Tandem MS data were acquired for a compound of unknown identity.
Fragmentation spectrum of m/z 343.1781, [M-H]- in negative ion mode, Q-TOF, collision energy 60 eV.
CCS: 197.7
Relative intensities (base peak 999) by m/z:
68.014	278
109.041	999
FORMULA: C18H24N4O3
SMILES: Cc1nc(C(=O)NCC2CC3CCC(C2)N3C(=O)C2CC2)cc(=O)[nH]1
